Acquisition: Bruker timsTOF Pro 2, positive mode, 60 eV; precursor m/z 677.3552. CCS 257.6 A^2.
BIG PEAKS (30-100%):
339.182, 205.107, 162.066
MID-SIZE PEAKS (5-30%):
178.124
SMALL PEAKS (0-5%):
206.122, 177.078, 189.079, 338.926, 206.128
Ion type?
[2M+H]+
Proposed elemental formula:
C19H22N4O2
Can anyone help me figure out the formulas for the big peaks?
339.182 C19H23N4O2+; 205.107 C10H13N4O+; 162.066 C8H8N3O+
Enter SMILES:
CCN(C(=O)c1cnc2[nH]c(C)nc2c1)C(C)c1cccc(OC)c1
